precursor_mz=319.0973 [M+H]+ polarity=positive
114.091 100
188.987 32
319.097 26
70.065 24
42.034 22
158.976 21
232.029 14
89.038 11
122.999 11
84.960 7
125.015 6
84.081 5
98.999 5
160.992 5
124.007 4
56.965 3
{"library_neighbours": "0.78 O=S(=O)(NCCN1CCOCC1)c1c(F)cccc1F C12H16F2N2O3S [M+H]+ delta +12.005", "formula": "C14H20Cl2N2O2", "fragments": "188.987 C8H7Cl2O+; 158.976 C7H5Cl2+; 114.091 C6H12NO+; 70.065 C4H8N+; 42.034 C2H4N+", "smiles": "COc1c(Cl)cc(Cl)cc1CNCCN1CCOCC1", "instrument": "Orbitrap ID-X, MSn scans merged into one pseudo-MS2", "collision_energy": "NCE 20/30/40/60 merged"}
